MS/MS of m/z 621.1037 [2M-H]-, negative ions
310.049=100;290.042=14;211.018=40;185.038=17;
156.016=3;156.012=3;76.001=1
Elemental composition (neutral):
C10H12F3N3O3S
Index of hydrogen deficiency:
5
Structure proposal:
c1(S(N)(=O)=O)ccc(CNC(=O)NCC(F)(F)F)cc1
Which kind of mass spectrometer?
Bruker timsTOF Pro 2
Which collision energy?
stepped 20/40/60 eV
CCS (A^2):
224.2
